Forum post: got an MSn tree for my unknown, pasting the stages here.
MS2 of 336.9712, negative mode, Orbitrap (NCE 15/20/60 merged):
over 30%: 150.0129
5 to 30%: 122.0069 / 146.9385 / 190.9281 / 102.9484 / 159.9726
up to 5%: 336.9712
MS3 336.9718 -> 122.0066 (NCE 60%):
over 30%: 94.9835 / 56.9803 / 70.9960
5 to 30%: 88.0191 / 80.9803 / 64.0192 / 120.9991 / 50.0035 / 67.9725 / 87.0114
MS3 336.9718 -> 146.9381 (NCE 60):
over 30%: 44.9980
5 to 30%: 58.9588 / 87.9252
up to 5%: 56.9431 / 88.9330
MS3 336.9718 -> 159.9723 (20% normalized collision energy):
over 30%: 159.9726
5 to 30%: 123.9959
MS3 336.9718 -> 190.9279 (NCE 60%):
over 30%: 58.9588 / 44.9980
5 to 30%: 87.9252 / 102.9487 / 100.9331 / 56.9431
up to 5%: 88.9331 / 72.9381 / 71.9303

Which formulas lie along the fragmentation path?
C13H7Cl2N4OS- -(C7H3N3OS)-> C6H4Cl2N-
What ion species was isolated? [M-H]-
What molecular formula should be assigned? C13H8Cl2N4OS
Top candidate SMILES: O=C(Nc1ccc(Cl)c(Cl)c1)Nc1ccc2nnsc2c1
Name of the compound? BTdCPU
